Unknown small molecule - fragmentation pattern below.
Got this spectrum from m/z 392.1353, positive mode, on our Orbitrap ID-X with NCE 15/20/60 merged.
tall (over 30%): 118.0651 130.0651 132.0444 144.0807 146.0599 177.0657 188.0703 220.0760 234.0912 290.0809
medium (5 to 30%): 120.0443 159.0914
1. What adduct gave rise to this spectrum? [M+H]+
2. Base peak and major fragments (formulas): 188.0703 C11H10NO2+; 159.0914 C10H11N2+; 144.0807 C10H10N+; 130.0651 C9H8N+; 118.0651 C8H8N+
3. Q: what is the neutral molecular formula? C20H17N5O4
4. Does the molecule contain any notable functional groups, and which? carboxylic acid, amide, benzene ring, indole
5. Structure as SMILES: n1nn(CC(=O)NC(Cc2c[nH]c3ccccc23)C(=O)O)c(=O)c2ccccc12
